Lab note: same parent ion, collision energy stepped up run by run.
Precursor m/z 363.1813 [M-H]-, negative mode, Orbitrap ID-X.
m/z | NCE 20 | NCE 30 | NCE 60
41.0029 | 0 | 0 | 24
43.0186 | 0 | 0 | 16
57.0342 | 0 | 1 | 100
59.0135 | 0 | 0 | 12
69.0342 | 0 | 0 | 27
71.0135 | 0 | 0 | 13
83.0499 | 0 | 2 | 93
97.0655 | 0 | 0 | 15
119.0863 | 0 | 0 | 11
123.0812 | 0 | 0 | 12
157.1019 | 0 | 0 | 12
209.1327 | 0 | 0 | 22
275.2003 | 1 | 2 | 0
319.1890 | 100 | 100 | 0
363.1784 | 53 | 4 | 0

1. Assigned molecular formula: C20H28O6
2. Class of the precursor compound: Prenol lipids
3. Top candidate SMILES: C1CC(=C)C(C=CC(=CC(=O)O)C(=O)O)C2(C)CCC(O)C(C)(CO)C12
4. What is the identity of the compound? Andrographic acid
